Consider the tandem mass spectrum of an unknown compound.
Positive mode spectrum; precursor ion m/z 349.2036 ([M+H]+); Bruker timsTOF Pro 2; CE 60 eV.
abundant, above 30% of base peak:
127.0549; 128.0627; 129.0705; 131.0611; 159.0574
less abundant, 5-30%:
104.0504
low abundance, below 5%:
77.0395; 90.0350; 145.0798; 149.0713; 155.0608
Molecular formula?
C21H24N4O
Common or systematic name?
N-{[2-(dimethylamino)-2,3-dihydro-1H-inden-2-yl]methyl}-2-methyl-1H-1,3-benzodiazole-4-carboxamide
Suggested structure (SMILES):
Cc1nc2c(C(=O)NCC3(N(C)C)Cc4ccccc4C3)cccc2[nH]1
